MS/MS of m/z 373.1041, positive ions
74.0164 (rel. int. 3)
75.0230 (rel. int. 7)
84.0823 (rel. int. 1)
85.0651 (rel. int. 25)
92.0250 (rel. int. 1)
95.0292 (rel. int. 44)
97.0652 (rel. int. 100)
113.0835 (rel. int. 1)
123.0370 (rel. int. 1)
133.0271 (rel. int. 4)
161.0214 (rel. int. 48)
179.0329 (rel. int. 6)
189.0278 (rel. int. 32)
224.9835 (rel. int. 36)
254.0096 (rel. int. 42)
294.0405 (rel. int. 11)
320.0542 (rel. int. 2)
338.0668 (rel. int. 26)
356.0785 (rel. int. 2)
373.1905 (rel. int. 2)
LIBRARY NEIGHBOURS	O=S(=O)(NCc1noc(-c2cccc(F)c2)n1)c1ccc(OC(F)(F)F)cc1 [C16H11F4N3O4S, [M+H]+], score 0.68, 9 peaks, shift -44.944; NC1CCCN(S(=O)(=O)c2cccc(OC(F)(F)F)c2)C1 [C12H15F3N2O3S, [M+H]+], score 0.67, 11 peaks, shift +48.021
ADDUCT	[M+NH4]+
NEUTRAL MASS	355.0701
FORMULA	C13H16F3NO5S
PRECURSOR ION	C13H20F3N2O5S+
FRAGMENTS	338.0668 C13H15F3NO4S+; 294.0405 C11H11F3NO3S+; 254.0096 C8H7F3NO3S+; 224.9835 C7H4F3O3S+; 161.0214 C7H4F3O+; 97.0652 C6H9O+; 85.0651 C5H9O+; 75.0230 C6H3+
SMILES	CC1OCCC1(O)CNS(=O)(=O)c1cccc(OC(F)(F)F)c1
INSTRUMENT	Bruker timsTOF Pro 2
COLLISION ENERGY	20/40/60 eV combined
CCS	255.4
